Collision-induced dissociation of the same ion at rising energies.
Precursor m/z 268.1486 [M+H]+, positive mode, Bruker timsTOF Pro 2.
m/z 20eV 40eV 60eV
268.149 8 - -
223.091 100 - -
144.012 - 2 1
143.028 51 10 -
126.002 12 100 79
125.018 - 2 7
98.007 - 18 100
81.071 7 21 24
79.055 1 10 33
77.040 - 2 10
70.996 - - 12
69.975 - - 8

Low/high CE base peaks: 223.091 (C11H15N2OS+) / 98.007 (C4H4NS+).
- Major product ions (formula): 223.091 C11H15N2OS+; 143.028 C5H7N2OS+; 126.002 C5H4NOS+; 98.007 C4H4NS+; 81.071 C6H9+; 79.055 C6H7+; 77.040 C6H5+
- Predicted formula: C13H21N3OS
- Inferred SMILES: Cc1cc(C(=O)NC2CCC(N(C)C)CC2)ns1
- Name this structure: N-[4-(dimethylamino)cyclohexyl]-5-methyl-1,2-thiazole-3-carboxamide
